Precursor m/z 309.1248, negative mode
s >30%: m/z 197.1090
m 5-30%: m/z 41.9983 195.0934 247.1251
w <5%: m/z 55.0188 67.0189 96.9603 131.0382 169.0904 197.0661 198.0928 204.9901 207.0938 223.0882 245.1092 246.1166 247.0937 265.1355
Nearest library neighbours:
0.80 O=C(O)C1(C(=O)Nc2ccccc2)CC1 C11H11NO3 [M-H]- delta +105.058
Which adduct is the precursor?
[M-H]-
Formulas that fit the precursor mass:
C18H18N2O3 (+1.1 ppm), C10H19F5N2O3 (+1.6 ppm), C16H20F2N2S (+1.8 ppm), C8H16F2N8O3 (+2.4 ppm), C17H23ClO3 (-4.8 ppm); 21 CHNOPSFCl formulas within 5 ppm
Give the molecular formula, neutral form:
C18H18N2O3
In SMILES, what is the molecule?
Cc1ccc(Cc2ccccn2)cc1NC(=O)C1(C(=O)O)CC1
MS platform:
Orbitrap ID-X
Which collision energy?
NCE 60
